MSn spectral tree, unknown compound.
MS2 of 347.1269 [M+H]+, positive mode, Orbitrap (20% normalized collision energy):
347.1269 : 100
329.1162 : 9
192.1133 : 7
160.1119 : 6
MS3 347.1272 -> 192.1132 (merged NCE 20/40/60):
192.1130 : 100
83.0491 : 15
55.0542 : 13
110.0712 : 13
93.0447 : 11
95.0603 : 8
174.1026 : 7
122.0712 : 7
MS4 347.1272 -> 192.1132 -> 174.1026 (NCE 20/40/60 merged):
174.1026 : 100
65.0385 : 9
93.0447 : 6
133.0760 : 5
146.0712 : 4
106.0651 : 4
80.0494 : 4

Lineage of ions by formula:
C17H20ClN4O2+ -(C7H6ClNO)-> C10H14N3O+ -(H2O)-> C10H12N3+
- Give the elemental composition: C17H19ClN4O2
- Record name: 4-chloro-N-[(3S,4S)-3-[(2-methylpyrimidin-4-yl)amino]oxan-4-yl]benzamide
- What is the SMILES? c1(C(=O)NC2CCOCC2Nc2ccnc(C)n2)ccc(Cl)cc1
